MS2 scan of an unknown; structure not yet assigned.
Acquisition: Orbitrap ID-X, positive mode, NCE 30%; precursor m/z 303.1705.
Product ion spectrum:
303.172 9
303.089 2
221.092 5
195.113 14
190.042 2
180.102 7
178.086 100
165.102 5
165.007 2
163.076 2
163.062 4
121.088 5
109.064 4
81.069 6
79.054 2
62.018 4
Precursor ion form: [M+H]+. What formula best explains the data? C17H22N2O3. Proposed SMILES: COc1ccc(C(C)=NNC(=O)C2CC23CCC3)c(OC)c1.
